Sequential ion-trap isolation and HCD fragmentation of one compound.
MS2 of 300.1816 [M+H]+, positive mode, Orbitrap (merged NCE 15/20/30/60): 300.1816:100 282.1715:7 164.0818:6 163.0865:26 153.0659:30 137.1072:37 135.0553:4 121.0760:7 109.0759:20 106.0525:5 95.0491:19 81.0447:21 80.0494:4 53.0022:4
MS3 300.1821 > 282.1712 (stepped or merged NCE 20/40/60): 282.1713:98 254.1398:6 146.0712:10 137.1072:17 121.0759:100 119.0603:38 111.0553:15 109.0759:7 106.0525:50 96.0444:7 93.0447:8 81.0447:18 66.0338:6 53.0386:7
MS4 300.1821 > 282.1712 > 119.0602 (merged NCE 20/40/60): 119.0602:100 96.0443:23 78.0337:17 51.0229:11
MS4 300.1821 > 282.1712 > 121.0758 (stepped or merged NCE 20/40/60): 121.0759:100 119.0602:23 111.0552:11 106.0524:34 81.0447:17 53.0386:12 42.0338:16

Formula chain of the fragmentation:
C16H22N5O+ -(H2O)-> C16H20N5+ -(C9H13N3)-> C7H7N2+
C16H22N5O+ -(H2O)-> C16H20N5+ -(C9H11N3)-> C7H9N2+
Top-ranked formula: C16H21N5O. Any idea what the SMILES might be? CCCc1nccnc1NC(=O)c1cc(C2CC2)nn1CC.
